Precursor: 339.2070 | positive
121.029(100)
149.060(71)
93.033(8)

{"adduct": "[M+H]+", "neutral_mass": "338.1994", "formula": "C21H26N2O2", "fragments": "149.060 C9H9O2+; 121.029 C7H5O2+; 93.033 C6H5O+", "smiles": "CCOc1ccc(C(=O)N2CCN(CCc3ccccc3)CC2)cc1", "instrument": "Bruker timsTOF Pro 2", "collision_energy": "40 eV", "ccs": "190.4"}
